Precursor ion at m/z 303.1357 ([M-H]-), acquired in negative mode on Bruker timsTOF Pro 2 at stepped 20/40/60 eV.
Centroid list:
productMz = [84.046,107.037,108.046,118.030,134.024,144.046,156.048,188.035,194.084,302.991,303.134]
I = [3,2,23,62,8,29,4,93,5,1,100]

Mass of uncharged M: 304.1423
Elemental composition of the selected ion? C16H19N2O4-
Major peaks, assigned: 188.035 C10H6NO3-; 144.046 C9H6NO-; 118.030 C7H4NO-
How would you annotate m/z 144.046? C9H6NO-
Which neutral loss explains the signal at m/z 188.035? C6H13NO
What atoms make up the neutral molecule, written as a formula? C16H20N2O4
Rings/DBs: 8
Anyone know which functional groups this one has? amide; lactam; alcohol; benzene ring; pyrrolidine
Enter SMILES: CC1(C)CN(C(=O)CC2Oc3ccccc3NC2=O)CC1O
